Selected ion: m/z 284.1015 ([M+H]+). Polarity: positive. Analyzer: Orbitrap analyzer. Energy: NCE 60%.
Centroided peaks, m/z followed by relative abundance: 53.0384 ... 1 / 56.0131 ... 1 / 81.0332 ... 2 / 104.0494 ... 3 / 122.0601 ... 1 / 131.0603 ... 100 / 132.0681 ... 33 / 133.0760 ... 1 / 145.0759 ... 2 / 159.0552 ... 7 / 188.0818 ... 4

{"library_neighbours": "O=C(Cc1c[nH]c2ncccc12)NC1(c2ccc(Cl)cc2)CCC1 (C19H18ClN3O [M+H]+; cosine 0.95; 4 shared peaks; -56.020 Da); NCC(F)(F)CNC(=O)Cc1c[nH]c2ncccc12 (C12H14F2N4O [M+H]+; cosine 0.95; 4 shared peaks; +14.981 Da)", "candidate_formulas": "C10H13F4N3O2 (-0.6 ppm), C9H18ClN3O5 (+2.6 ppm), C12H17ClF3NO (-3.0 ppm), C13H12F3N3O (+3.5 ppm), C12H23Cl2NS (+4.9 ppm); 16 CHNOPSFCl formulas within 5 ppm", "formula": "C13H12F3N3O", "groups": "amide, pyridine, trifluoromethyl", "smiles": "O=C(Cc1c[nH]c2ncccc12)N1CC(C(F)(F)F)C1"}
